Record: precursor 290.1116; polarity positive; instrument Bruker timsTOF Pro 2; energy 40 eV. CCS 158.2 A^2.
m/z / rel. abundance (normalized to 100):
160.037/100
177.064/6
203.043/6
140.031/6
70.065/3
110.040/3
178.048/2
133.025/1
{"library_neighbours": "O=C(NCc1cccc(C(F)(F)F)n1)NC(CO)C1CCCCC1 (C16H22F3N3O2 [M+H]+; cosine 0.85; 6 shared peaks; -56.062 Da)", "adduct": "[M+H]+", "candidate_formulas": "C12H14F3N3O2 (+1.8 ppm), C10H19N5OS2 (+4.2 ppm), C9H18F3N3O2S (-9.9 ppm); 27 CHNOPSFCl formulas within 10 ppm", "formula": "C12H14F3N3O2", "rdbe": "6", "groups": "alcohol, urea, pyridine, trifluoromethyl", "smiles": "O=C(NCc1cccc(C(F)(F)F)n1)NC1CC1CO"}
